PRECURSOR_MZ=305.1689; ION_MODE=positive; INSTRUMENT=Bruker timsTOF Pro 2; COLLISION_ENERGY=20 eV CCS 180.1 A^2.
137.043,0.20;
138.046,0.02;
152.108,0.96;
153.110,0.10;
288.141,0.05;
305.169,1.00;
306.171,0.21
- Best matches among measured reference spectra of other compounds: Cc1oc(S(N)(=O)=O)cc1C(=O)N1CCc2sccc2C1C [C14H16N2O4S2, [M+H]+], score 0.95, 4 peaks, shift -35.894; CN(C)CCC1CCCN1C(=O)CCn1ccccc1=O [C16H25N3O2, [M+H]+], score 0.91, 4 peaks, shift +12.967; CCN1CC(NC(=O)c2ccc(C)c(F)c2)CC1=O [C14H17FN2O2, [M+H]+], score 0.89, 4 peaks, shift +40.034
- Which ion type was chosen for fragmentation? [M+H]+
- Theoretical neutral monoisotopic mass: 304.1609
- Identify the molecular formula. C17H24N2OS
- Give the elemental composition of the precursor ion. C17H25N2OS+
- Fragment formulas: 288.141 C17H22NOS+; 152.108 C9H14NO+; 137.043 C8H9S+
- Which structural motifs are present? amide, secondary amine, thioether, benzene ring, piperidine, pyrrolidine
- What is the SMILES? CSc1ccc(CNC(=O)CC2CC3CCC(C2)N3)cc1
